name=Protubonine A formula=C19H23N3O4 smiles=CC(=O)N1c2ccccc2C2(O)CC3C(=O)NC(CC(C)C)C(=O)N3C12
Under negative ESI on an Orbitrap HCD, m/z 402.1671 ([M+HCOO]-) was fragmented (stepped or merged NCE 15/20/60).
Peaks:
41.9982;5 CNO-,44.9979;9,61.9880;5,124.0275;5 C5H4N2O2-,132.0452;12 C8H6NO-,138.0921;2 C8H12NO-,146.0607;3 C9H8NO-,153.1030;6 C8H13N2O-,160.0764;7 C10H10NO-,181.0978;20 C9H13N2O2-,183.1133;17 C9H15N2O2-,356.1589;100 C19H22N3O4-
